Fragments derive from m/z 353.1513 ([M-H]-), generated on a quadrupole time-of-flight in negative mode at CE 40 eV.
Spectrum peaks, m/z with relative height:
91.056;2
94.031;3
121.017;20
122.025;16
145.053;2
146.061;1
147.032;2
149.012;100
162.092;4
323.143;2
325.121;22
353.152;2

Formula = C20H22N2O4
Smiles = CCN(CC(=O)Nc1ccc2c(c1)OCCO2)C(=O)c1cccc(C)c1
